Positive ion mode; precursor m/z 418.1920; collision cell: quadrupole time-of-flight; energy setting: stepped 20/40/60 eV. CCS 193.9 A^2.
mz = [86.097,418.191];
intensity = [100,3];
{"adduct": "[M+H]+", "candidate_formulas": "C16H26F2N7O2P (-1.5 ppm), C20H27N5O3S (+3.0 ppm), C19H32ClF4NS (-7.9 ppm); 116 CHNOPSFCl formulas within 10 ppm", "formula": "C20H27N5O3S", "rdbe": "10", "smiles": "CCN(CC)Cc1nc(C2(NS(=O)(=O)c3cc(C#N)ccc3C)CCCC2)no1"}
